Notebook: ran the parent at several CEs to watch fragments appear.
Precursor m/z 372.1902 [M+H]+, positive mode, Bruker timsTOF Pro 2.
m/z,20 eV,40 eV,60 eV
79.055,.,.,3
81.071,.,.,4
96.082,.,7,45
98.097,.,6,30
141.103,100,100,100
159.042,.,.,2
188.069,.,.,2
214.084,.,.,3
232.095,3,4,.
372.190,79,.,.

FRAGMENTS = 141.103 C7H13N2O+; 98.097 C6H12N+; 96.082 C6H10N+
FORMULA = C18H24F3N3O2
SMILES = O=C(NCC1CCCNC1)N1CCOC(c2ccc(C(F)(F)F)cc2)C1
